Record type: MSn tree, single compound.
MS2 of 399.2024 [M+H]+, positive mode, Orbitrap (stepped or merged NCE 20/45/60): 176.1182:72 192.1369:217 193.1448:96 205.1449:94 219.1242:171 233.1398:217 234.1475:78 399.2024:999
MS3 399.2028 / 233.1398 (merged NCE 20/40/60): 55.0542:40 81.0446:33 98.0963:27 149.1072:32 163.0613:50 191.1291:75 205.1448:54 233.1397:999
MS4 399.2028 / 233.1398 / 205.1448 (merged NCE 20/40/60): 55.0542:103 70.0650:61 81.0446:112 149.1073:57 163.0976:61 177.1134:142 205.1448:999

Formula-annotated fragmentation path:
C21H27N4O4+, minus C9H10O3 gives C12H17N4O+, minus CO gives C11H17N4+
- What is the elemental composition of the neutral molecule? C21H26N4O4
- 2D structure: COc1cc(C(C)=O)ccc1OCC(=O)Nc1cc(N2CCC(C)CC2)ncn1
